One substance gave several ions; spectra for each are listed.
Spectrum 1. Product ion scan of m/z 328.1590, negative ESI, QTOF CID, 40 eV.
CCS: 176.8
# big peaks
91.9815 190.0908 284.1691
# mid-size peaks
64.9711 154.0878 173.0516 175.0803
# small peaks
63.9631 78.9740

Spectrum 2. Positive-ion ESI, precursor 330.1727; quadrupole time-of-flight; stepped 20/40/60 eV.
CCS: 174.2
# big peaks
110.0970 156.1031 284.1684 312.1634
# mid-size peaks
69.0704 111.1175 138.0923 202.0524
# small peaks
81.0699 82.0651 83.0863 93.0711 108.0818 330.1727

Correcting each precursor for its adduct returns 329.1663 from 328.1590 as [M-H]-; 329.1654 from 330.1727 as [M+H]+.
Formula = C16H27NO4S
Fragments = from the [M+H]+ precursor, 312.1634 C16H26NO3S+; 284.1684 C15H26NO2S+; 156.1031 C8H14NO2+; 110.0970 C7H12N+; 69.0704 C5H9+
Smiles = CC1(CS(=O)(=O)N2CCC3(C(=O)O)CCCC23)CCCCC1
Name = rac-(3aR,6aS)-1-[(1-methylcyclohexyl)methanesulfonyl]-octahydrocyclopenta[b]pyrrole-3a-carboxylic acid
